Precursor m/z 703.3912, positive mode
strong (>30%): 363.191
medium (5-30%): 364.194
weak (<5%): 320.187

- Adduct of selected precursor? [2M+Na]+
- Which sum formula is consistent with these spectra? C18H24N6O
- MS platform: Bruker timsTOF Pro 2
- CE: 60 eV
- Collision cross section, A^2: 249.8
